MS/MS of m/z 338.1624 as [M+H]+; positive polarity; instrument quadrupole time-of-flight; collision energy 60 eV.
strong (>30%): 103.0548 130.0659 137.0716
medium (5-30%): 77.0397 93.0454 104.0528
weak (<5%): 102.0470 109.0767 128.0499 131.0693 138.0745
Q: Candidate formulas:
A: C18H19N5O2 (+3.7 ppm), C14H24FNO7 (+4.3 ppm), C15H23N5O2S (-6.3 ppm); 35 CHNOPSFCl formulas within 10 ppm
Q: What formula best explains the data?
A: C18H19N5O2
Q: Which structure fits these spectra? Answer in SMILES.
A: CC(NC(=O)c1cc(N2CCOCC2)ncn1)c1ccc(C#N)cc1
Q: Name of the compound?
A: N-[1-(4-cyanophenyl)ethyl]-6-(morpholin-4-yl)pyrimidine-4-carboxamide
